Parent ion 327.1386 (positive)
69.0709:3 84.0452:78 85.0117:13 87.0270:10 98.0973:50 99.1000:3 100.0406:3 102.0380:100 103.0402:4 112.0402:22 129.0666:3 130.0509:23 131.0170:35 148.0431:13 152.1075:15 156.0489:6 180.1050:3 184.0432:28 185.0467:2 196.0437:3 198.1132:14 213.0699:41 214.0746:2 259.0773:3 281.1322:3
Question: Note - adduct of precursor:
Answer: [M+H]+
Question: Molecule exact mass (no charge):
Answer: 326.1300
Question: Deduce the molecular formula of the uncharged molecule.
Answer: C15H22N2O4S
Question: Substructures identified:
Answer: carboxylic acid; amide; lactam; thioether
Question: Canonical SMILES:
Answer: O=C(NC1(C(=O)O)CCSC1)C1CC(=O)N(C2CCCC2)C1
Question: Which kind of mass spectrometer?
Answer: Bruker timsTOF Pro 2
Question: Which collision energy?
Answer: 40 eV
Question: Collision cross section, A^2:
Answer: 179.0
